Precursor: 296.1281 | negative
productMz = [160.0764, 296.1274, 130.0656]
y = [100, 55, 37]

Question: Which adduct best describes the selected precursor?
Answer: [M-H]-
Question: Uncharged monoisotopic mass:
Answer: 297.1365
Question: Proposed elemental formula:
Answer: C18H19NO3
Question: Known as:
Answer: (-)-aegeline
Question: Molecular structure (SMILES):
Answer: COc1ccc(C(O)CNC(=O)C=Cc2ccccc2)cc1
Question: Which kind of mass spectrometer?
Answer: Orbitrap ID-X
Question: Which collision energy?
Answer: 20% (normalized)
